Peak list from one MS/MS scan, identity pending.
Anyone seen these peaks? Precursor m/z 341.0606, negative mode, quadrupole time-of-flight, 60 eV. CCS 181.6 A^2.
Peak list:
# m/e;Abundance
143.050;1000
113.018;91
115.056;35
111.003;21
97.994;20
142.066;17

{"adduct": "[M-H]-", "formula": "C17H14N2O4S", "smiles": "O=C(COc1cccc2ccccc12)NCc1nc(C(=O)O)cs1"}
